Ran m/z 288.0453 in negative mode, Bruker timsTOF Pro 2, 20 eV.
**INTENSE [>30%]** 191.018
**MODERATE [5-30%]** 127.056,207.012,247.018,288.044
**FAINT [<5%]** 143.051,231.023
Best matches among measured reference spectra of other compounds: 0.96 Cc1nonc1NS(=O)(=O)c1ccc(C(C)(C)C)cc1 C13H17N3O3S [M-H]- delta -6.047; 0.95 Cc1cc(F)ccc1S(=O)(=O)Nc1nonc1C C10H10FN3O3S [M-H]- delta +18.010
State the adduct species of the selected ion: [M-H]-
Formula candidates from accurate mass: C8H14F2NO6P (-0.4 ppm), C8H14F3N3OS2 (-1.6 ppm), C13H11N3O3S (+1.6 ppm), C12H13ClFNO4 (+3.0 ppm), C7H16ClN3O5S (+9.2 ppm); 49 CHNOPSFCl formulas within 10 ppm
Composition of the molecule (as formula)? C13H11N3O3S
Structure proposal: Cc1nonc1NS(=O)(=O)c1ccc2ccccc2c1
